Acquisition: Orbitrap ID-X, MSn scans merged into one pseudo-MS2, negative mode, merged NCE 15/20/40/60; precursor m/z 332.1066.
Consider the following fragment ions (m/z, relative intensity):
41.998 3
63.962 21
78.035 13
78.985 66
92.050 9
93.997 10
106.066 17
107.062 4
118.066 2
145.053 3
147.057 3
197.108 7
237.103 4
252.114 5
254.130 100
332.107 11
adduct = [M-H]-
neutral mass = 333.1147
candidate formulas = C11H26Cl2N3O2P (-0.3 ppm), C9H13F6N7 (+0.6 ppm), C16H19N3O3S (-2.5 ppm), C17H20NO4P (+2.6 ppm); 35 CHNOPSFCl formulas within 5 ppm
formula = C16H19N3O3S
precursor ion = C16H18N3O3S-
fragments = 254.130 C15H16N3O-; 252.114 C15H14N3O-; 106.066 C7H8N-; 93.997 CH4NO2S-; 92.050 C6H6N-; 78.985 CH3O2S-; 78.035 C5H4N-; 63.962 O2S-
rdbe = 9
smiles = Cc1ccc(N(CC(=O)NCc2ccncc2)S(C)(=O)=O)cc1
